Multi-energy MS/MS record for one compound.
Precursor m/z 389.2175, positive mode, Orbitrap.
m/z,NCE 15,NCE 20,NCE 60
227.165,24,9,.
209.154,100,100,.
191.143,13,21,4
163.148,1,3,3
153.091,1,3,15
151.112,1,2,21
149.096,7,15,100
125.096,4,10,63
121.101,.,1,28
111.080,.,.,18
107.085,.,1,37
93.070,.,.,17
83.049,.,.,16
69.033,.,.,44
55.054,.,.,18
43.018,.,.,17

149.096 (C10H13O+) becomes the base peak at high energy, while 209.154 (C13H21O2+) holds that role at low energy.
adduct	[M+H]+
fragments	227.165 C13H23O3+, 209.154 C13H21O2+, 191.143 C13H19O+, 153.091 C9H13O2+, 151.112 C10H15O+, 149.096 C10H13O+, 125.096 C8H13O+, 121.101 C9H13+
formula	C19H32O8
smiles	CC1=CC(=O)CC(C)(C)C1(O)CCC(C)OC1OC(CO)C(O)C(O)C1O
name	icariside B5
